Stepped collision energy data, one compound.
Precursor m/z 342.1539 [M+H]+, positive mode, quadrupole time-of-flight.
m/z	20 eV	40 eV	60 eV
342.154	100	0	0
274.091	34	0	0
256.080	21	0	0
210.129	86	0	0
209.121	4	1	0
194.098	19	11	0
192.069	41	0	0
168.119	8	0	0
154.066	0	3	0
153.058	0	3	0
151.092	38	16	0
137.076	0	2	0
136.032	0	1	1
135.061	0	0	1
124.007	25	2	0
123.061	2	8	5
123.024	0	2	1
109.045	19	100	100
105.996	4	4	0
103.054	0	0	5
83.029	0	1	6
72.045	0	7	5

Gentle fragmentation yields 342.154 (C17H25FNO3S+) as the main ion, while stronger fragmentation makes 109.045 (C7H6F+) the main ion.
Peak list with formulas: 274.091 C12H17FNO3S+, 256.080 C12H15FNO2S+, 210.129 C12H17FNO+, 194.098 C11H13FNO+, 192.069 C7H14NO3S+, 151.092 C10H12F+, 124.007 C2H6NO3S+, 109.045 C7H6F+
Predicted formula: C17H24FNO3S
Translate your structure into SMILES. CC(C)(CNC(=O)CS(=O)(=O)C1CCCC1)c1cccc(F)c1
